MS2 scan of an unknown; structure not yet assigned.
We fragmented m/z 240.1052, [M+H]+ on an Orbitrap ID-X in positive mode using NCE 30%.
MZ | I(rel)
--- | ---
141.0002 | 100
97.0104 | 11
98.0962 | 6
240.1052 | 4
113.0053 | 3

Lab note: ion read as [M+H]+, so M = 240.1052 - 1.0073 = 239.0979 Da.
Only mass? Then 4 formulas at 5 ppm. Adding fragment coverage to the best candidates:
C12H17NO2S -0.3 ppm, 100%
C10H11F2N5 -1.4 ppm, 5%
C7H18ClN5S +3.3 ppm, 7%
C9H15F2NO4 +4.2 ppm, 5%
Result: C12H17NO2S explains the most MS/MS signal at -0.3 ppm, RDBE 5.
Interpreting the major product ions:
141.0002 C6H5O2S+, loss of C6H13N
98.0962 C6H12N+, loss of C6H6O2S
97.0104 C5H5S+, loss of C7H13NO2
Cleaved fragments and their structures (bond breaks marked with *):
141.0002 *Cc1ccc(C(=O)O)s1
98.0962 *N1CCCC(C)C1
97.0104 *Cc1ccc(*)s1
We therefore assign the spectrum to CC1CCCN(Cc2ccc(C(=O)O)s2)C1, a compound of formula C12H17NO2S.
